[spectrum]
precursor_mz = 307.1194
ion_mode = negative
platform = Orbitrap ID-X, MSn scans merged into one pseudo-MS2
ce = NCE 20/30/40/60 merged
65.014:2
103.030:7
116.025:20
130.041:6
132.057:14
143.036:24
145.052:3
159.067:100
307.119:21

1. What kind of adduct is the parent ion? [M-H]-
2. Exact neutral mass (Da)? 308.1273
3. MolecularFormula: C17H16N4O2
4. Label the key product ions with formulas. 159.067 C8H7N4-; 145.052 C7H5N4-; 143.036 C7H3N4-; 132.057 C7H6N3-; 130.041 C7H4N3-
5. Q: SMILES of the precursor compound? OC(CNc1ncnc2ncccc12)c1ccc2c(c1)CCO2
